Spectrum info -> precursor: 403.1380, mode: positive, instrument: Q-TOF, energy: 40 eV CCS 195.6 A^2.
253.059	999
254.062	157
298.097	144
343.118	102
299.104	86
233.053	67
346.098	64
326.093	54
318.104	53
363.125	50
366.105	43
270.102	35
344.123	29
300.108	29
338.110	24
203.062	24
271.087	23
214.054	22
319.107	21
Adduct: [M+H]+
Formula: C20H17F3N4O2
Fragments: 343.118 C20H15N4O2+, 298.097 C19H12N3O+, 253.059 C12H8F3N2O+
Smiles: Cc1ccccc1-n1ncc(C(=O)Nc2ccc(CC(N)=O)cc2)c1C(F)(F)F
